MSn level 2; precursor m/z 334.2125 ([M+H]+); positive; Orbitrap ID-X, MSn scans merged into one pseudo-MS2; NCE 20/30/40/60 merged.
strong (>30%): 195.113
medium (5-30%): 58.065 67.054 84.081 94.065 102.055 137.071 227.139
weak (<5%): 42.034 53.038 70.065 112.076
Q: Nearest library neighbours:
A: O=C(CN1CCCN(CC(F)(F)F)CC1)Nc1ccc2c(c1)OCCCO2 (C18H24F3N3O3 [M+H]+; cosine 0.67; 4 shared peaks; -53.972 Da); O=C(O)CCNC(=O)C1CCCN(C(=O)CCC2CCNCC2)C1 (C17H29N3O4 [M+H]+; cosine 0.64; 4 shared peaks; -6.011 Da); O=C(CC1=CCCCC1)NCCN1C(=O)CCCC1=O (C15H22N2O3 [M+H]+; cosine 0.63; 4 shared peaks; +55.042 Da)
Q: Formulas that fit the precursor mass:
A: C18H27N3O3 (-0.1 ppm), C16H29F2N3S (+0.6 ppm), C11H27N9OS (-2.1 ppm), C15H28FN3O4 (-3.5 ppm); 8 CHNOPSFCl formulas within 5 ppm
Q: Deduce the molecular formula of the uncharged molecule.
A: C18H27N3O3
Q: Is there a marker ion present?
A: 84.081 = tetrahydropyridinium (piperidine type)
Q: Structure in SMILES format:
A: COCC(C)NC(=O)C1CCCN(C(=O)Nc2cccc(C)c2)C1
